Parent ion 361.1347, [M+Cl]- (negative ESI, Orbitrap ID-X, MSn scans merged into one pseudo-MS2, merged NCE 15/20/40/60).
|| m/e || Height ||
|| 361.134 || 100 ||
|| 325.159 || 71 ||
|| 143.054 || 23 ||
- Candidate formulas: C19H22F4 (-1.4 ppm), C14H28F2N2S2 (-2.8 ppm), C16H26N2O3S (-3.4 ppm), C14H25F3N2OS (+4.1 ppm), C16H23F5O (-4.9 ppm); 21 CHNOPSFCl formulas within 5 ppm
- Assigned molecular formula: C16H26N2O3S
- Major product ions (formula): 325.159 C16H25N2O3S-; 143.054 C7H11OS-
- What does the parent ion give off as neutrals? ClH (hydrogen chloride) to 325.159
- What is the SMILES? CCC1SC(CC)C(=O)N(CC(=O)NC2CCCCC2)C1=O
- Proposed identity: N-cyclohexyl-2-(2,6-diethyl-3,5-dioxothiomorpholin-4-yl)acetamide
